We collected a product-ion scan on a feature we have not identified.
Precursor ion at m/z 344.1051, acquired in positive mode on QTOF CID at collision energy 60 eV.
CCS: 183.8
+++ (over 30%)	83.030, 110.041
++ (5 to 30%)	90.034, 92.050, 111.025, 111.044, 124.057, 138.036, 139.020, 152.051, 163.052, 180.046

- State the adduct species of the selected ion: [M+H]+
- Exact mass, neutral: 343.0968
- m/z 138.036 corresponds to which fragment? C7H5FNO+
- Product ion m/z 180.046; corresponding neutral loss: C8H8N2O2
- What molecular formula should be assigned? C17H14FN3O4
- What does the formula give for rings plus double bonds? 12
- Structural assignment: CC(=O)Nc1ccc(F)c(C(=O)Nc2ccc3c(c2)oc(=O)n3C)c1
